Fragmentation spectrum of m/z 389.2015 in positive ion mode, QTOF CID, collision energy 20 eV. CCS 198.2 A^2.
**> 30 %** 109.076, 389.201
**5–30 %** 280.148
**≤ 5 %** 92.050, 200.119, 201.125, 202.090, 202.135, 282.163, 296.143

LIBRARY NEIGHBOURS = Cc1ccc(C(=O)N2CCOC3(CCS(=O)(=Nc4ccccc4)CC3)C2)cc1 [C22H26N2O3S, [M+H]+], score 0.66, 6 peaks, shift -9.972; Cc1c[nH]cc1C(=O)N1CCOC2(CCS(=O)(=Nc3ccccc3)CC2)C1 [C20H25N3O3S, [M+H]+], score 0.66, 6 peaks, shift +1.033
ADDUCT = [M+H]+
FORMULA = C20H28N4O2S
RDBE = 9
GROUPS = tertiary amine; benzene ring; morpholine; pyrazole
SMILES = Cc1c(CN2CCOC3(CCS(=O)(=Nc4ccccc4)CC3)C2)cnn1C
